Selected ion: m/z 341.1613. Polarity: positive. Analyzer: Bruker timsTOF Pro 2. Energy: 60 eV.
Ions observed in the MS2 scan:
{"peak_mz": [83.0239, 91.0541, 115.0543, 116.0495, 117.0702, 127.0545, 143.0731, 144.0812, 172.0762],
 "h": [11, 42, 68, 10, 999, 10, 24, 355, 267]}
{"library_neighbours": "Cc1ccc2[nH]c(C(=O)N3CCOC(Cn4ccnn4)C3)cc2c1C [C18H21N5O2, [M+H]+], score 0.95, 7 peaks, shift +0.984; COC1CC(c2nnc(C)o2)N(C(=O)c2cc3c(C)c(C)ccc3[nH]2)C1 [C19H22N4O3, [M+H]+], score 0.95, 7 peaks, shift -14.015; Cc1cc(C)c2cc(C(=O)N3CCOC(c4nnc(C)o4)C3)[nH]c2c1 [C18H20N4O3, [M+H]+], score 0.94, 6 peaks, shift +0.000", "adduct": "[M+H]+", "neutral_mass": "340.1535", "formula": "C18H20N4O3", "smiles": "c1cc2[nH]c(C(=O)N3CCOC(c4nnc(C)o4)C3)cc2c(C)c1C", "name": "4,5-dimethyl-2-[2-(5-methyl-1,3,4-oxadiazol-2-yl)morpholine-4-carbonyl]-1H-indole"}
